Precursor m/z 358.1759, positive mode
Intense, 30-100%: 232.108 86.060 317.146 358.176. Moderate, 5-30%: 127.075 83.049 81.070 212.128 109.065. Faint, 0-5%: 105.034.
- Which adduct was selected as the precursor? [M+H]+
- What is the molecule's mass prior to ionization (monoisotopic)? 357.1689
- Formula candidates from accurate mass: C19H23N3O4 (-0.7 ppm), C12H23N9O2S (-2.6 ppm), C20H24FN3S (+3.2 ppm), C12H28FN5O2S2 (+5.0 ppm); 27 CHNOPSFCl formulas within 5 ppm
- Elemental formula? C19H23N3O4
- Which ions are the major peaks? 232.108 C12H14N3O2+; 127.075 C7H11O2+; 86.060 C4H8NO+
- Connectivity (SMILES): c1ccccc1-c1nc(C2COCCN2C(=O)CCC2CCOC2)no1
- Which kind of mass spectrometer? Orbitrap ID-X
- Collision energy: NCE 20%
